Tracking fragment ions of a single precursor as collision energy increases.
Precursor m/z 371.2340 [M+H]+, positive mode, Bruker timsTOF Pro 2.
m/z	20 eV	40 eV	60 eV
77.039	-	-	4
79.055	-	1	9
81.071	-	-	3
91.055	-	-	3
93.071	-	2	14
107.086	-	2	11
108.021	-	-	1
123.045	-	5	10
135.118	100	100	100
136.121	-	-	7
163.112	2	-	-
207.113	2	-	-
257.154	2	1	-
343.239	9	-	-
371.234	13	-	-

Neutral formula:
C22H30N2O3
Which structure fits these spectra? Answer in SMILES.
c1(C(=O)N2CCN(C(=O)C34CC5CC(CC(C5)C3)C4)CC2)ccoc1CC
